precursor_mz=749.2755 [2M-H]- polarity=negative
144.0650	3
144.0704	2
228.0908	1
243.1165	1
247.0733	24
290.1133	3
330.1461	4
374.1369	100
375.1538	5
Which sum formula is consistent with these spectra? C18H21N3O6. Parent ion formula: C36H41N6O12-. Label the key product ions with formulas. 374.1369 C18H20N3O6-, 330.1461 C17H20N3O4-, 144.0650 C6H10NO3-. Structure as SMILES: COc1ccc(-c2noc(CCC(=O)N3CCOC(CC(=O)O)C3)n2)cc1. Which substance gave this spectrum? 2-(4-{3-[3-(4-methoxyphenyl)-1,2,4-oxadiazol-5-yl]propanoyl}morpholin-2-yl)acetic acid. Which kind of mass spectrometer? Bruker timsTOF Pro 2. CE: 40 eV. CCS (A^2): 249.3.
